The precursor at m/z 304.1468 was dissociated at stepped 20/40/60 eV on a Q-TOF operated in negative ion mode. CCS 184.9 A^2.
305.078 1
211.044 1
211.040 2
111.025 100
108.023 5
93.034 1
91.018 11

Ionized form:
[M-H]-
Assigned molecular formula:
C16H20FN3O2
Which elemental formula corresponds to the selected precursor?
C16H19FN3O2-
Give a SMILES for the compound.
CC(C#N)CNC(=O)C(c1cccc(F)c1)N1CCOCC1
